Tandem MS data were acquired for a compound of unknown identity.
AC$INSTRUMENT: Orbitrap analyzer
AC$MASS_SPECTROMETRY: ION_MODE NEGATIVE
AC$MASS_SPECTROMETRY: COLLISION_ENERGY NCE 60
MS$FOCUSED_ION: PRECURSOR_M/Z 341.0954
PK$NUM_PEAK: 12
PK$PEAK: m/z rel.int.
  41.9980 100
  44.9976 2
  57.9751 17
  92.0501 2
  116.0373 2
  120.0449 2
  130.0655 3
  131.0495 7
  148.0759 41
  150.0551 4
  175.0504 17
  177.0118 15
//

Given [M-H]-, one obtains M = 341.0954 + 1.0073 = 342.1027 Da.
Exam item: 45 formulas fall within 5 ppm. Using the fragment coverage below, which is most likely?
C12H19N6O2PS -0.3 ppm, 100%
C11H15FN8O2S +1.2 ppm, 100%
C18H18N2O3S -3.3 ppm, 100%
Fragment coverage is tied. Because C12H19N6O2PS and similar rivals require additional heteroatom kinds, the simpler C18H18N2O3S is chosen (-3.3 ppm; RDBE 11).
Fragment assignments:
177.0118 C8H5N2OS-, loss of C10H12O2
150.0551 C8H8NO2-, loss of C10H9NOS
148.0759 C9H10NO-, loss of C9H7NO2S
131.0495 C9H7O-, loss of C9H10N2O2S
130.0655 C9H8N-, loss of C9H9NO3S
57.9751 CNS-, loss of C17H17NO3
41.9980 CNO-, loss of C17H17NO2S; cyanate
Substructures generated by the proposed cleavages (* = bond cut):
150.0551 *Nc1ccccc1C(=O)OC
148.0759 *NC(=O)CCc1ccccc1
131.0495 *C(=O)CCc1ccccc1
Verdict: methyl 2-({[(3-phenylpropanoyl)amino]carbothioyl}amino)benzoate, formula C18H18N2O3S, SMILES c1cccc(CCC(=O)NC(=S)Nc2ccccc2C(=O)OC)c1.
